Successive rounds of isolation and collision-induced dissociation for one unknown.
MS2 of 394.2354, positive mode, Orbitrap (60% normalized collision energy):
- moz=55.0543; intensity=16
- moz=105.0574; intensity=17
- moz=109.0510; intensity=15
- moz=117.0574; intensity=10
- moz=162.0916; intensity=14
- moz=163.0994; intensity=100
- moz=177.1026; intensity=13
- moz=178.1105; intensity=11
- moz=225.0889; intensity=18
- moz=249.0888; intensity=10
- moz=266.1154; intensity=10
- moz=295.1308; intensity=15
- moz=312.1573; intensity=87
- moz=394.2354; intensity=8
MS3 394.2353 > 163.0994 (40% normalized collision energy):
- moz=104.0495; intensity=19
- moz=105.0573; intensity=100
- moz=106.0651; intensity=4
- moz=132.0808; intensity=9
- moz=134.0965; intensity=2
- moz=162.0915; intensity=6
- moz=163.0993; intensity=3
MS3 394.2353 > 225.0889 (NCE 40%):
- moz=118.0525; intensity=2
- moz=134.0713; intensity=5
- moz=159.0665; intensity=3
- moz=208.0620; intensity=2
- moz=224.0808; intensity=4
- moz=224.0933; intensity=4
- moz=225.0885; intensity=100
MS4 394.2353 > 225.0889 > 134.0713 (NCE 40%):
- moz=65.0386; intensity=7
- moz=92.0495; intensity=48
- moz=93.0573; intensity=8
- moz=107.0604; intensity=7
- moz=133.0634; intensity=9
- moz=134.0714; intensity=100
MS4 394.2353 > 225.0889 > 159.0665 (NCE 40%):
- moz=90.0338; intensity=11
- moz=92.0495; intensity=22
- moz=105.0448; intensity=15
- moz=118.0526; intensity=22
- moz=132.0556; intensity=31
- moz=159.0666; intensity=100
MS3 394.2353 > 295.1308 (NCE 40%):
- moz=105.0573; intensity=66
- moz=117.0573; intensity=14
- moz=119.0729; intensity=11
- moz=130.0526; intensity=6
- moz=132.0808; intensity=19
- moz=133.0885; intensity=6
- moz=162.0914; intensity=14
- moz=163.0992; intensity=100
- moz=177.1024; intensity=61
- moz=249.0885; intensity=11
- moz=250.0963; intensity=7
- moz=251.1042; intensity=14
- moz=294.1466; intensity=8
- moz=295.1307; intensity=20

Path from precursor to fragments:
C21H28N7O+ -(C11H15N6)-> C10H13NO+
C21H28N7O+ -(C10H19NO)-> C11H9N6+ -(C3H2N2)-> C8H7N4+
C21H28N7O+ -(C6H13N)-> C15H15N6O+
What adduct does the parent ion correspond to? [M+H]+. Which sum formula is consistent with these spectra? C21H27N7O. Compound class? Oxazinanes / Morpholines. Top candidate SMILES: c1nc2nc(Nc3ccc(N4CCOCC4)cc3)nc(NC3CCCCC3)c2[nH]1. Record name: Reversine.
